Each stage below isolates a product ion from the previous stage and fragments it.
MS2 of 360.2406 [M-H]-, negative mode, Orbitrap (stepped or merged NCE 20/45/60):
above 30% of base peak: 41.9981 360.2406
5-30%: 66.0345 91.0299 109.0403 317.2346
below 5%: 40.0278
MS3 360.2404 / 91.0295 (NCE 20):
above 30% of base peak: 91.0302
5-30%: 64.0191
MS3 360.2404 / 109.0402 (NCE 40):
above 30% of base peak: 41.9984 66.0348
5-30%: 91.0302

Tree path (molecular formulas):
C19H30N5O2-, minus C14H27N3O2 gives C5H3N2-
C19H30N5O2-, minus C14H25N3O gives C5H5N2O-
FORMULA	C19H31N5O2
SMILES	CN1CCC(N2CCC(CCNC(=O)c3ccc(C(N)=O)[nH]3)CC2)CC1
